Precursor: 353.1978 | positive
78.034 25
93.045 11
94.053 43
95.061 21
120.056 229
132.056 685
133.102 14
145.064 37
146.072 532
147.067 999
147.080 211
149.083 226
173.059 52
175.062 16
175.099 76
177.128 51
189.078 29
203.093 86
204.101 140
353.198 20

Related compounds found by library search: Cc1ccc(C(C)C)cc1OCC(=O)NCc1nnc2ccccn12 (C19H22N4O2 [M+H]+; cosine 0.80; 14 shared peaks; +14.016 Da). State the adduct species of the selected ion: [M+H]+. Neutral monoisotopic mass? 352.1899. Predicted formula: C20H24N4O2. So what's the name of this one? 2-(3-tert-butylphenoxy)-N-({[1,2,4]triazolo[4,3-a]pyridin-3-yl}methyl)propanamide. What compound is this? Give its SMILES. CC(Oc1cccc(C(C)(C)C)c1)C(=O)NCc1nnc2ccccn12. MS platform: Bruker timsTOF Pro 2. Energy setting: 40 eV. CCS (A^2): 186.8.
